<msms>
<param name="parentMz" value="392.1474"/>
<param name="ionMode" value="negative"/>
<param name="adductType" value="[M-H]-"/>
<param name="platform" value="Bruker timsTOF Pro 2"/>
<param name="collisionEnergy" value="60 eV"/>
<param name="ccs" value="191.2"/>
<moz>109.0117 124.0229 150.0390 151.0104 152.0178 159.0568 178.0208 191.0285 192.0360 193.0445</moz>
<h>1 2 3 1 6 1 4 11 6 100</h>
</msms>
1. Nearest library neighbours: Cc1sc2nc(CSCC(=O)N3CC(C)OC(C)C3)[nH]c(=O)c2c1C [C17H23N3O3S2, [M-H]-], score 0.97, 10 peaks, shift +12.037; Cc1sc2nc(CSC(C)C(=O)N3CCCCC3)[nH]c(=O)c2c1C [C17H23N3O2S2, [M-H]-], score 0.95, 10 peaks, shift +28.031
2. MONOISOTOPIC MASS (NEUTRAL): 393.1545
3. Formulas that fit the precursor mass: C19H27N3O2S2 (+0.5 ppm), C18H23F4NO4 (-4.2 ppm), C15H25ClFN5O4 (-8.2 ppm), C16H22F3N3O5 (+9.0 ppm), C22H23N3O2S (+9.1 ppm); 116 CHNOPSFCl formulas within 10 ppm
4. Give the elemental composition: C19H27N3O2S2
5. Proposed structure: Cc1sc2nc(CSC(C)C(=O)N3CCC(C)CC3C)[nH]c(=O)c2c1C
